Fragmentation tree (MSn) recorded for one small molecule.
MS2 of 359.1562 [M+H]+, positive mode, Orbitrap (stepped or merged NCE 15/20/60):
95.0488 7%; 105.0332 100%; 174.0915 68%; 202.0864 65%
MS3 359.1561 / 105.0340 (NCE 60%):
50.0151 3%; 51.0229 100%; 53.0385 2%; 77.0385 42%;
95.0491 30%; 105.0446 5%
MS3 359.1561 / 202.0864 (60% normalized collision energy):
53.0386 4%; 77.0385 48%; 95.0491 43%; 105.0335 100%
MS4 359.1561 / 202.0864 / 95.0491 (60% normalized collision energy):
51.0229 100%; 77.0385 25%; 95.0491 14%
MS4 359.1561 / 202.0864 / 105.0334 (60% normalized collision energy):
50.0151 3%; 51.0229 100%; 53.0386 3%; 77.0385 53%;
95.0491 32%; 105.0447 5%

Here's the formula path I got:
C20H21F2N2O2+, minus C13H16F2N2O gives C7H5O+
C20H21F2N2O2+, minus C8H9F2N gives C12H12NO2+, minus C6H5NO gives C6H7O+
C20H21F2N2O2+, minus C8H9F2N gives C12H12NO2+, minus C5H7NO gives C7H5O+
{"formula": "C20H20F2N2O2", "smiles": "O=C(NCCc1c(F)cccc1F)C1CCCN1C(=O)c1ccccc1"}
